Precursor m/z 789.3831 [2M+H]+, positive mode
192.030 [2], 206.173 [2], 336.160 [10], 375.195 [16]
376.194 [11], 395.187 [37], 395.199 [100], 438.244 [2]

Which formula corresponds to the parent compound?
C21H25F3N2O2
Precursor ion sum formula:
C42H51F6N4O4+
Structure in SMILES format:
CC(=O)NC12CC3CC(C1)CC(C(=O)NCc1cccc(C(F)(F)F)c1)(C3)C2
Name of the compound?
3-acetamido-N-{[3-(trifluoromethyl)phenyl]methyl}adamantane-1-carboxamide
Instrument:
Bruker timsTOF Pro 2
Energy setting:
40 eV
Collision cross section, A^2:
262.4
